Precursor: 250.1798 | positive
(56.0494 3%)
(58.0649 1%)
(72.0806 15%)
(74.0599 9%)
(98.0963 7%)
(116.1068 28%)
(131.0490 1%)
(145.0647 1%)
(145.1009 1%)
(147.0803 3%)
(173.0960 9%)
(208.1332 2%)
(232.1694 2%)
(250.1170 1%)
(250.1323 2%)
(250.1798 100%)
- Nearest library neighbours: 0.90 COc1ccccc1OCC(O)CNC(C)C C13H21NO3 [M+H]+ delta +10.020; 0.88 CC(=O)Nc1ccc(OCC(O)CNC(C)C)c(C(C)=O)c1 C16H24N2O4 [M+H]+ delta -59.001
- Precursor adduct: [M+H]+
- Formulas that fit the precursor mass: C15H23NO2 (-1.4 ppm), C10H24ClN5 (+2.0 ppm), C8H23N7S (-4.2 ppm), C8H20FN7O (+4.8 ppm)
- MolecularFormula: C15H23NO2
- Compound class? Benzenoids > Phenol ethers
- Structure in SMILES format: C=CCc1ccccc1OCC(O)CNC(C)C
- What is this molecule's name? Alprenolol
- Which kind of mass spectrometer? Orbitrap ID-X
- Energy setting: NCE 20
